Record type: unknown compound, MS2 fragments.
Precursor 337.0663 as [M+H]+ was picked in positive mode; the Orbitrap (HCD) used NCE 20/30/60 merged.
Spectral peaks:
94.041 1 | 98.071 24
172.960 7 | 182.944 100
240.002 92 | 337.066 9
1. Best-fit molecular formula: C14H17BrN4O
2. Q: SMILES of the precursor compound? Cc1nc(C)n(C(C)CNC(=O)c2cccc(Br)c2)n1
3. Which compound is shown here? 3-Bromo-N-[2-(3,5-dimethyl-[1,2,4]triazol-1-yl)-propyl]-benzamide
